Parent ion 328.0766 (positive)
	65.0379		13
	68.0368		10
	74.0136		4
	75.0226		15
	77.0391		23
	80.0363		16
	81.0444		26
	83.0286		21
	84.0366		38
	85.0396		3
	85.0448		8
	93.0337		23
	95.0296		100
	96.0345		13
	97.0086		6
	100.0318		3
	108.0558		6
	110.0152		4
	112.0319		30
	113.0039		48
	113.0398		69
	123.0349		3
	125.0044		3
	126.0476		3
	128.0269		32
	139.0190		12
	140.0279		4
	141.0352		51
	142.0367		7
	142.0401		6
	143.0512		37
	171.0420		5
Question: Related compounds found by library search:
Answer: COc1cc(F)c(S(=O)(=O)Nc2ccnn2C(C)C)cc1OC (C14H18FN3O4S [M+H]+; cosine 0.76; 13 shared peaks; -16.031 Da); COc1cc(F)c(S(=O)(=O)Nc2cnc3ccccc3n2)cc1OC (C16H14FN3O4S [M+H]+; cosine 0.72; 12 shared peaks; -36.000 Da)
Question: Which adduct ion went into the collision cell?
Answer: [M+H]+
Question: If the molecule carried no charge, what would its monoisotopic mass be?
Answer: 327.0689
Question: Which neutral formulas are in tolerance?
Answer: C13H11F6NO2 (-0.2 ppm), C13H14FN3O4S (+1.3 ppm), C12H19ClFNO4S (-4.3 ppm), C9H16ClFN5O3P (+9.1 ppm); 76 CHNOPSFCl formulas within 10 ppm
Question: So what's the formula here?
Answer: C13H14FN3O4S
Question: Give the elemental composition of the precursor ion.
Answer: C13H15FN3O4S+
Question: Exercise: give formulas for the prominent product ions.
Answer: 141.0352 C7H6FO2+, 113.0398 C6H6FO+, 95.0296 C6H4F+
Question: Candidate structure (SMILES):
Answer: COc1cc(F)c(S(=O)(=O)N(C)c2cnccn2)cc1OC
Question: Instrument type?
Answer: Bruker timsTOF Pro 2
Question: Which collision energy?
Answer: 60 eV
Question: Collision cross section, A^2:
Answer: 168.2
